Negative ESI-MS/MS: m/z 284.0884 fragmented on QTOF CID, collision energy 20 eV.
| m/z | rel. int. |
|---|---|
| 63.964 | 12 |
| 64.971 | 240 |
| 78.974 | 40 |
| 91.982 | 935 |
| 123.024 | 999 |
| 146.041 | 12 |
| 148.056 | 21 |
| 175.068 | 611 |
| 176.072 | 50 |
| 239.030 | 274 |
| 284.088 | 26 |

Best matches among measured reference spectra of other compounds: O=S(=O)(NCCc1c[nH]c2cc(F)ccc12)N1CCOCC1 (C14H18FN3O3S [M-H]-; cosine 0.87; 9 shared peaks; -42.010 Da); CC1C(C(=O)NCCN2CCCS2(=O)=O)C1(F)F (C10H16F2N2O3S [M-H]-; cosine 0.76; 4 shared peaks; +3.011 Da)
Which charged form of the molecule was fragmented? [M-H]-
Monoisotopic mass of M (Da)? 285.0947
Candidate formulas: C7H11F4N7O (-1.6 ppm), C10H10F3N7 (+2.4 ppm), C10H21FNO3PS (-2.5 ppm), C12H16FN3O2S (+3.3 ppm), C15H15N3OS (+7.3 ppm); 30 CHNOPSFCl formulas within 10 ppm
So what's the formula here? C12H16FN3O2S
Give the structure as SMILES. CN(C)S(=O)(=O)NCCc1c[nH]c2cc(F)ccc12
